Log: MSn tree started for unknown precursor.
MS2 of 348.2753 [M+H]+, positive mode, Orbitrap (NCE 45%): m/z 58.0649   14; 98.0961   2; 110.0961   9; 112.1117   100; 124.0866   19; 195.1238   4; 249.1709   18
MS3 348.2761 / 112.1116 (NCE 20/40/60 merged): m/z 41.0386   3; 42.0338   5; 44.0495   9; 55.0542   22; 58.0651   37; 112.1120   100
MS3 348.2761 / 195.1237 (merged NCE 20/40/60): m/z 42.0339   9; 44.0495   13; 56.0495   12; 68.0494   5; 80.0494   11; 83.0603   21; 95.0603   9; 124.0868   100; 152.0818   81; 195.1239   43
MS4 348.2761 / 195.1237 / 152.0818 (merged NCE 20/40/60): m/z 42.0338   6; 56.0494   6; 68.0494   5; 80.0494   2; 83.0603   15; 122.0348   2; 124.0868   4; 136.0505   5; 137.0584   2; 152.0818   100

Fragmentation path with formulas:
C19H34N5O+, minus C12H20N4O gives C7H14N+
C19H34N5O+, minus C10H19N gives C9H15N4O+, minus C2H5N gives C7H10N3O+
FORMULA	C19H33N5O
SMILES	Cc1cc(NC(=O)CN2CCCC(CN3CCCCCC3)C2)n(C)n1
NAME	2-{3-[(azepan-1-yl)methyl]piperidin-1-yl}-N-(1,3-dimethyl-1H-pyrazol-5-yl)acetamide
